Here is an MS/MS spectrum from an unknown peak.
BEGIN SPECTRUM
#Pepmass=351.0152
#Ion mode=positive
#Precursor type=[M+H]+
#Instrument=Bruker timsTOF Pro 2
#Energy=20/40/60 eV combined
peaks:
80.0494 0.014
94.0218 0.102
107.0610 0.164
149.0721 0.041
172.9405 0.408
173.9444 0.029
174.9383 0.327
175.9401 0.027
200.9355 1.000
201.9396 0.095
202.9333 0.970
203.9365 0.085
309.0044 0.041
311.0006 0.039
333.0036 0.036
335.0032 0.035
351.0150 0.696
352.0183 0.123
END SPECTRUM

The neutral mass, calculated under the [M+H]+ assumption, is 351.0152 - 1.0073 = 350.0079 Da.
Allowing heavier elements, C15H12BrFN2O2 fits at +3.7 ppm (RDBE 10).
Formulas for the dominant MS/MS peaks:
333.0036 C15H11BrFN2O+, loss of water (H2O)
309.0044 C13H11BrFN2O+, loss of ketene (C2H2O)
200.9355 C7H3BrFO+, loss of C8H10N2O
172.9405 C6H3BrF+, loss of C9H10N2O2
94.0218 C6H3F+, loss of C9H10BrN2O2
Structural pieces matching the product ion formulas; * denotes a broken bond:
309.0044 *Nc1ccc(NC(=O)c2ccc(F)cc2Br)cc1
200.9355 *C(=O)c1ccc(F)cc1Br
172.9405 *c1ccc(F)cc1Br
94.0218 *c1ccc(F)cc1*
These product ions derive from CC(=O)Nc1ccc(NC(=O)c2ccc(F)cc2Br)cc1, molecular formula C15H12BrFN2O2.
